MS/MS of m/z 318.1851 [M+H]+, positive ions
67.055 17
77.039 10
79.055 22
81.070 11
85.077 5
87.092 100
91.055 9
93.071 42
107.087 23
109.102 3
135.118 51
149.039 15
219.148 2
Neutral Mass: 317.1773
Formula: C14H27N3O3S
Fragments: 135.118 C10H15+, 107.087 C8H11+, 93.071 C7H9+, 87.092 C4H11N2+, 81.070 C6H9+, 79.055 C6H7+, 77.039 C6H5+, 67.055 C5H7+
Groups: amide, sulfonamide, piperazine
Smiles: NS(=O)(=O)N1CCN(C(=O)CCCC2CCCCC2)CC1
Instrument: Bruker timsTOF Pro 2
Collision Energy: 40 eV
Ccs: 181.2
